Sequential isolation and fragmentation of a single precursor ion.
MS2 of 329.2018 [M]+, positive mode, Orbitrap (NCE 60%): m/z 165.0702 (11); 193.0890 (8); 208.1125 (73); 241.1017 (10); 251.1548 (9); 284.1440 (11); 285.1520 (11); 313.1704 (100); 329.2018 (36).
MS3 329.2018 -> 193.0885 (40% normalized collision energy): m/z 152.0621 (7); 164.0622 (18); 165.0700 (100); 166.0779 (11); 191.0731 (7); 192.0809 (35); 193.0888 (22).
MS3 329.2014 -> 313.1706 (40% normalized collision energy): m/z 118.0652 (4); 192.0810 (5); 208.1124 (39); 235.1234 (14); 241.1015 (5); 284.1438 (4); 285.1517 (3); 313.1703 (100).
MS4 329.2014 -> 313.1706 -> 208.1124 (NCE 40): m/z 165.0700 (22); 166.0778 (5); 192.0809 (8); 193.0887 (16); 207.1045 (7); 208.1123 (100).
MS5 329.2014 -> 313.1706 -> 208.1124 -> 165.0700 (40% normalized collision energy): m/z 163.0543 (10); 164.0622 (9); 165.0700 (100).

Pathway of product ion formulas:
C23H25N2+ -(C9H14N)-> C14H11N+
C23H25N2+ -(CH4)-> C22H21N2+ -(C7H7N)-> C15H14N+ -(C2H5N)-> C13H9+
- Molecular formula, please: C23H25N2+
- Which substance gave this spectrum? Malachite green cation
- Structure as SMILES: CN(C)c1ccc(C(=C2C=CC(=[N+](C)C)C=C2)c2ccccc2)cc1
